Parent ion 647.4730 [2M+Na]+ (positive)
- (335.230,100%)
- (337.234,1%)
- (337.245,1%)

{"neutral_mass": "312.2413", "formula": "C17H32N2O3", "instrument": "Bruker timsTOF Pro 2", "collision_energy": "40 eV", "ccs": "256.9"}
